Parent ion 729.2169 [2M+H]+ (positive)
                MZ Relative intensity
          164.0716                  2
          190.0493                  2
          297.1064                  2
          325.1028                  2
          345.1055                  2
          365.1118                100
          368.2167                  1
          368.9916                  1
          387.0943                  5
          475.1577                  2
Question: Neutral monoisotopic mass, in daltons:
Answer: 364.1035
Question: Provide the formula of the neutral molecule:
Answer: C18H15F3N2O3
Question: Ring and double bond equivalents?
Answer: 11
Question: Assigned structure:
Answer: O=C(Nc1ccccc1CC(F)(F)F)c1cccc(N2CCOC2=O)c1
Question: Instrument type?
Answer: Bruker timsTOF Pro 2
Question: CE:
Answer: 40 eV
Question: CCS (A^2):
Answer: 248.3
